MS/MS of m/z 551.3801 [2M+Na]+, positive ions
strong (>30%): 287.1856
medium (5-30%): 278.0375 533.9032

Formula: C14H24N4O
Instrument: Bruker timsTOF Pro 2
CE: 20 eV
CCS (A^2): 239.1
